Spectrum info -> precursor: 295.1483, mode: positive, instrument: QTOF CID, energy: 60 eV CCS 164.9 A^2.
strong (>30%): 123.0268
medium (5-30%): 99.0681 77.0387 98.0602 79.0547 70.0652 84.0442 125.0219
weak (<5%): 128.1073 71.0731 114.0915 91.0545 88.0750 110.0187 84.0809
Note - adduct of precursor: [M+H]+. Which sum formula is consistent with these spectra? C15H22N2O2S. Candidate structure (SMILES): c1cccc(SCC(=O)NCC(C)N2CCOCC2)c1.
